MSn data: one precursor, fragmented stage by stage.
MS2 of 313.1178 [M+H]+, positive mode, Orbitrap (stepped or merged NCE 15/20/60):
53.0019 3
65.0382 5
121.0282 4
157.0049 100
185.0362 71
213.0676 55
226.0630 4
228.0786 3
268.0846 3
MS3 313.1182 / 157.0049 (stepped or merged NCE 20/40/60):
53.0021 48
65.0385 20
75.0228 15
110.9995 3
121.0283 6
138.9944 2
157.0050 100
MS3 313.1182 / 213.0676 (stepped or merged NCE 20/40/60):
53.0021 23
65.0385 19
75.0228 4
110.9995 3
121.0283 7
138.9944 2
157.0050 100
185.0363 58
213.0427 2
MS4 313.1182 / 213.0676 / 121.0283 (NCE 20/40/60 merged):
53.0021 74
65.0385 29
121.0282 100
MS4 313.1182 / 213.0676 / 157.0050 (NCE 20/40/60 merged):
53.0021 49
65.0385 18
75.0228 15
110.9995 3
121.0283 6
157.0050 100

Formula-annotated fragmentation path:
C12H18ClN6O2+, minus CH4N6 gives C11H14ClO2+, minus C4H8 gives C7H6ClO2+
Formula: C12H17ClN6O2. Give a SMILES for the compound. CCOc1cc(CNn2nnnc2N)cc(Cl)c1OCC.
